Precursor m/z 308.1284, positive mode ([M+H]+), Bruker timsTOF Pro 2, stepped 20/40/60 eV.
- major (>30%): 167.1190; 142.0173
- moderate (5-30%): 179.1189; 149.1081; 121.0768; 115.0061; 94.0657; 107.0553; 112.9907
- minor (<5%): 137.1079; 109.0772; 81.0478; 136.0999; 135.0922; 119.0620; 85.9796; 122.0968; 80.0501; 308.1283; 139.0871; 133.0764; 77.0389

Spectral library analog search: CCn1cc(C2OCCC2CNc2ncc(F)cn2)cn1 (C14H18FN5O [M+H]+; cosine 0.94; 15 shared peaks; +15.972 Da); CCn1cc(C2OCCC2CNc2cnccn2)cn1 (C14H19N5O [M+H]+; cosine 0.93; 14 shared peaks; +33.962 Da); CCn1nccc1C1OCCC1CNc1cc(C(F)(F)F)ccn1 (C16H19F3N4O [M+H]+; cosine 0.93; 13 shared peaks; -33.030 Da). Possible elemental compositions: C11H18F5NO3 (+1.4 ppm), C16H18FNO4 (-2.8 ppm), C14H18ClN5O (+3.7 ppm), C13H19F2NO5 (-6.5 ppm), C9H15F6N5 (-6.6 ppm); 36 CHNOPSFCl formulas within 10 ppm. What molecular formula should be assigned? C14H18ClN5O. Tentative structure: CCn1cc(C2OCCC2CNc2ncc(Cl)cn2)cn1.
